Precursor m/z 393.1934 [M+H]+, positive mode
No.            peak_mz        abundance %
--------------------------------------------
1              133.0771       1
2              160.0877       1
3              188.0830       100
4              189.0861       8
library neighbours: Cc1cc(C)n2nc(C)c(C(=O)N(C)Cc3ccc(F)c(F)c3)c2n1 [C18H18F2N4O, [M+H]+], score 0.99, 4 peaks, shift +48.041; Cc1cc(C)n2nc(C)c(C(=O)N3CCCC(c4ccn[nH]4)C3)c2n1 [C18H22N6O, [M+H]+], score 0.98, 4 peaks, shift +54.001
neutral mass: 392.1848
candidate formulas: C22H24N4O3 (+3.3 ppm), C17H22F2N8O (-6.0 ppm), C14H31F2N2O6P (-6.8 ppm); 89 CHNOPSFCl formulas within 10 ppm
formula: C22H24N4O3
fragments: 188.0830 C10H10N3O+
smiles: Cc1cc(C)n2nc(C)c(C(=O)N3CCC(C(=O)O)(c4ccccc4)CC3)c2n1
name: 4-phenyl-1-{2,5,7-trimethylpyrazolo[1,5-a]pyrimidine-3-carbonyl}piperidine-4-carboxylic acid
instrument: Bruker timsTOF Pro 2
collision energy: 40 eV
ccs: 196.9
